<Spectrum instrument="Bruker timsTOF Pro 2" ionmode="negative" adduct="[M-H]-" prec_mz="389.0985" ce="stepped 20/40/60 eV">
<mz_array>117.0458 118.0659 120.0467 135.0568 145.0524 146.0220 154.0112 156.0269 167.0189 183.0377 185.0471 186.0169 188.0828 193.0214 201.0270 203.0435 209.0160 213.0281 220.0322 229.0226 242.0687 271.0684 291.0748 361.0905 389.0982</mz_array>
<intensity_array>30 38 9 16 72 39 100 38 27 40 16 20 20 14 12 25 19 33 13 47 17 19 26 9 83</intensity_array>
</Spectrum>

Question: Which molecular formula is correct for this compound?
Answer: C17H13F3N6O2
Question: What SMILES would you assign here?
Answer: O=C(Cn1nnc(-c2ccccc2)n1)NCC(=O)Nc1ccc(F)c(F)c1F
